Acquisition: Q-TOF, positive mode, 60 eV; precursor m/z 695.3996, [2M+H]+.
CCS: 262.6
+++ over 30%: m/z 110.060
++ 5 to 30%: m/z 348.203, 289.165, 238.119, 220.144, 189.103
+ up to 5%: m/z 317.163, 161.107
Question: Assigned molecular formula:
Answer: C17H25N5O3
Question: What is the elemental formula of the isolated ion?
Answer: C34H51N10O6+
Question: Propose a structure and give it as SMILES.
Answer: Cc1nn(C)c(C)c1C1C(CN2C(=O)NC(C)(C)C2=O)CC(=O)N1C
